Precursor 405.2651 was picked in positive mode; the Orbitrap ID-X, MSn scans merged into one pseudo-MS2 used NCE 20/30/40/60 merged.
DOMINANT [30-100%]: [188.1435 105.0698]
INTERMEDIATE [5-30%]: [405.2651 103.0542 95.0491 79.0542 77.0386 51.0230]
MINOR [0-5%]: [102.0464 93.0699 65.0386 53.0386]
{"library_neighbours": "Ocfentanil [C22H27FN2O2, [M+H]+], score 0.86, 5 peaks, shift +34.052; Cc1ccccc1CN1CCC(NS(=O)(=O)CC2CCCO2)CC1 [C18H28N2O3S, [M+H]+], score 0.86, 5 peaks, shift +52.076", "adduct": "[M+H]+", "formula": "C25H32N4O", "diagnostic_ions": "77.0386 = phenyl", "class": "Benzylpiperidines", "groups": "tertiary amine; benzene ring; piperidine; imidazole", "name": "TBPB", "smiles": "Cc1ccccc1CN1CCC(N2CCC(n3c(=O)[nH]c4ccccc43)CC2)CC1"}
